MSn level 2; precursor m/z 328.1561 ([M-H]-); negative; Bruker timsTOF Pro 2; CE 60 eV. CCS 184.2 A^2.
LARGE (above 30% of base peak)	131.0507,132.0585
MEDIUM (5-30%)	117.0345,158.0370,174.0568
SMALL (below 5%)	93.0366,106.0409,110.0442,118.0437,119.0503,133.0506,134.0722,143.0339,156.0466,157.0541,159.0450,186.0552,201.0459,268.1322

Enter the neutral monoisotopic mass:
329.1627
Give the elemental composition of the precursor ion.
C19H22NO4-
Determine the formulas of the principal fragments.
174.0568 C10H8NO2-; 158.0370 C10H6O2-; 132.0585 C9H8O-; 131.0507 C9H7O-; 117.0345 C8H5O-
Fragment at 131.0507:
C9H7O-
Interpret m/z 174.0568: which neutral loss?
C9H14O2
Give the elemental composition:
C19H23NO4
Rings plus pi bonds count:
9
Functional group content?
carboxylic acid, amide, methoxy, benzene ring, pyrrolidine
SMILES:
O=C(C1CC1c1ccc(OC)cc1)N1CCC2(C(=O)O)CCCC12
